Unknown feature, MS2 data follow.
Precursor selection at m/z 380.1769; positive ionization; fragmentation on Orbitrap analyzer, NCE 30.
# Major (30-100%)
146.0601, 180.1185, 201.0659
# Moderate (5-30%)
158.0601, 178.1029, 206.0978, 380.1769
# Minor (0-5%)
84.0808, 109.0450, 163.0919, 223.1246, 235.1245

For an [M+H]+ ion, the uncharged species has mass 380.1769 - 1.0073 = 379.1696 Da.
Got 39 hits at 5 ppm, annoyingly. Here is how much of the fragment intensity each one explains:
C22H22FN3O2 0.0 ppm, 100%
C9H21F4N9O3 -1.9 ppm, 72%
C19H23F2N3O3 -3.0 ppm, 100%
C17H25N5O3S +4.8 ppm, 92%
Fragment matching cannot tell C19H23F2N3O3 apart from C22H22FN3O2; the correct formula is C22H22FN3O2 (0.0 ppm, RDBE 13).
Main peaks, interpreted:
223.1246 C12H16FN2O+, loss of C10H7NO
206.0978 C12H13FNO+, loss of C10H10N2O
201.0659 C11H9N2O2+, loss of C11H14FN
180.1185 C11H15FN+, loss of C11H8N2O2
178.1029 C11H13FN+, loss of C11H10N2O2
158.0601 C10H8NO+, loss of C12H15FN2O
146.0601 C9H8NO+, loss of C13H15FN2O
Likely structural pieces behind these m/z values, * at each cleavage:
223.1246 *NC(=O)N1CCCCC1c1ccc(F)cc1
206.0978 *C(=O)N1CCCCC1c1ccc(F)cc1
201.0659 *C(=O)NCc1c[nH]c(=O)c2ccccc12
180.1185 *N1CCCCC1c1ccc(F)cc1
Best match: O=C(NCc1c[nH]c(=O)c2ccccc12)N1CCCCC1c1ccc(F)cc1 [C22H22FN3O2]
FYI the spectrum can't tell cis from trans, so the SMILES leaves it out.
